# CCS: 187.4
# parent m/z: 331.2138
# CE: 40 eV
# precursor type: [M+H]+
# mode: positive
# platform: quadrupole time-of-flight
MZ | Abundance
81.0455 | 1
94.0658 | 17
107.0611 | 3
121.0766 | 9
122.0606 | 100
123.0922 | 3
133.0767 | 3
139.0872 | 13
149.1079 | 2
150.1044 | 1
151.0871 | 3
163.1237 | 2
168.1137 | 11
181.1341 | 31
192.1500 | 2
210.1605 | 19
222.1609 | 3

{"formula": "C18H26N4O2", "smiles": "Oc1ccc(C)nc1CN1CC(CO)C(c2cnn(C(C)C)c2)C1"}
